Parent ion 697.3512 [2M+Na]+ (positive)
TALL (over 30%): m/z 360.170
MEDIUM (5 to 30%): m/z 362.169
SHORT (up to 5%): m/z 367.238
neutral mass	337.1802
formula	C17H24FN3O3
precursor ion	C34H48F2N6NaO6+
instrument	Bruker timsTOF Pro 2
collision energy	40 eV
ccs	260.8
